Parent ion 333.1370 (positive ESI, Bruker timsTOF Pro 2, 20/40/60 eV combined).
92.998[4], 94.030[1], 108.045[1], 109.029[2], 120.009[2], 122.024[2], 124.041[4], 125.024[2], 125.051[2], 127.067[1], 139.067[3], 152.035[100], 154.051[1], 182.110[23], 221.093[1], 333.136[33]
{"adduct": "[M+H]+", "candidate_formulas": "C9H23ClFN6O2P (+1.4 ppm), C16H26ClO3P (-3.3 ppm), C16H17FN4O3 (+3.8 ppm); 66 CHNOPSFCl formulas within 10 ppm", "formula": "C16H17FN4O3", "fragments": "182.110 C9H13FN3+; 152.035 C7H6NO3+; 139.067 C7H8FN2+; 92.998 C5HO2+", "smiles": "COc1cc(=O)[nH]cc1C(=O)N1CCN(c2cncc(F)c2)CC1"}
